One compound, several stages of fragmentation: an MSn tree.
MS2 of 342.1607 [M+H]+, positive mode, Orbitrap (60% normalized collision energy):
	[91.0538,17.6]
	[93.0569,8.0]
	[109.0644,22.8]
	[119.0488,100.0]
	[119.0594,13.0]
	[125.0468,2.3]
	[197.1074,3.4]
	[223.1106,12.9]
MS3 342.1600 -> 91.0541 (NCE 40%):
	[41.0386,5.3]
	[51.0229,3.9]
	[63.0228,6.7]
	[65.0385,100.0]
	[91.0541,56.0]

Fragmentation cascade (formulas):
C22H20N3O+ -(C15H13N3O)-> C7H7+
{"formula": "C22H19N3O", "smiles": "c1(NC(=O)c2cccc(C)c2)c(-c2ccccc2)nc2cc(C)ccn12"}
